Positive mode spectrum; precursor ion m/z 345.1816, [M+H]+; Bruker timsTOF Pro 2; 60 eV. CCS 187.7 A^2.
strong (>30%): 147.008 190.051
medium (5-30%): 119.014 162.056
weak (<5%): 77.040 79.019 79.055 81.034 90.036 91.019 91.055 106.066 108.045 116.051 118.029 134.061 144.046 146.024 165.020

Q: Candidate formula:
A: C19H24N2O4
Q: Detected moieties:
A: amide; lactam; benzene ring; piperidine
Q: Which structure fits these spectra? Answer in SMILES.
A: O=C1NCCOc2ccc(C(=O)N3CCC4(CCOCC4)CC3)cc21
